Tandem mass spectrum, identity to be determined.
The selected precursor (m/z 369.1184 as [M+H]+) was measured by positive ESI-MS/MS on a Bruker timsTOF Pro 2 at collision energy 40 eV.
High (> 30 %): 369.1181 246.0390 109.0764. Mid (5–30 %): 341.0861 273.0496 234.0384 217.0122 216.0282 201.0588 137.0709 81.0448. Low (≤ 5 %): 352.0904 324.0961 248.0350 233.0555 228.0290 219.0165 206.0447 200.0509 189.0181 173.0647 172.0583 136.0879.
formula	C19H17FN4OS
smiles	CCn1ccc(Cc2nc3sc(C)c(-c4ccc(F)cc4)c3c(=O)[nH]2)n1
